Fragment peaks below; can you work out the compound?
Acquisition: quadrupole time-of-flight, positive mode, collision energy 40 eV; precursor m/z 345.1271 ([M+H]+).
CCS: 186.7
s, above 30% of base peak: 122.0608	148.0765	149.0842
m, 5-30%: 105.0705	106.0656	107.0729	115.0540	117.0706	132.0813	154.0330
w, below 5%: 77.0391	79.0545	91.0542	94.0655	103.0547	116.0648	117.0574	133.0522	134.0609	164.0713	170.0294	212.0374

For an [M+H]+ ion, the uncharged species has mass 345.1271 - 1.0073 = 344.1198 Da.
Elemental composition C18H20N2O3S (+1.0 ppm, RDBE 10), picked from 80 formulas within 10 ppm.
With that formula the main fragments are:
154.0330 C7H8NOS+, loss of C11H13NO2
149.0842 C9H11NO+, loss of C9H10NO2S
148.0765 C9H10NO+, loss of C9H11NO2S
132.0813 C9H10N+, loss of C9H11NO3S
117.0706 C9H9+, loss of C9H12N2O3S
107.0729 C7H9N+, loss of C11H12NO3S
106.0656 C7H8N+, loss of C11H13NO3S
Annotation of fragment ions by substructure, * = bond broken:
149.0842 *c1ccc(N(C)C(C)=O)cc1
148.0765 *c1ccc(N(C)C(C)=O)cc1
132.0813 *NC1CC1c1ccccc1
117.0706 *C1CC1c1ccccc1
Verdict: CC(=O)N(C)c1ccc(S(=O)(=O)NC2CC2c2ccccc2)cc1 (formula C18H20N2O3S).
Stereo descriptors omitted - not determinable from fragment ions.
